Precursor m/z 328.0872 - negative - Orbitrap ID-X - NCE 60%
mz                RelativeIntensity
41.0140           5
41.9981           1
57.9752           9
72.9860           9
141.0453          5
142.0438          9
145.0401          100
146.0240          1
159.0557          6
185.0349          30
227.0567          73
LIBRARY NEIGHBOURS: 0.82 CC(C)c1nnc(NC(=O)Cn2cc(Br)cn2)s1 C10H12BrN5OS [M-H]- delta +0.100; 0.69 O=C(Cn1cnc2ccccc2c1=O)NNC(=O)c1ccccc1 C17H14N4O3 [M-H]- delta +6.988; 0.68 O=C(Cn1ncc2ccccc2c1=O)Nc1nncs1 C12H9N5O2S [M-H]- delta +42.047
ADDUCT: [M-H]-
FORMULA: C15H15N5O2S
FRAGMENTS: 185.0349 C10H5N2O2-, 145.0401 C8H5N2O-, 142.0438 C5H8N3S-
SMILES: CCCc1nnc(NC(=O)Cn2cnc3ccccc3c2=O)s1
